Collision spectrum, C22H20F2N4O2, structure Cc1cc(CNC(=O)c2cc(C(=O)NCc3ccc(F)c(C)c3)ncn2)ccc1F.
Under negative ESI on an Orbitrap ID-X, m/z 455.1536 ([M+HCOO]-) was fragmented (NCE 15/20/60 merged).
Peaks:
picco 44.9977: 0.26
picco 79.0296: 0.18 = C4H3N2-
picco 244.0867: 0.04
picco 409.1464: 1.00 = C22H19F2N4O2-
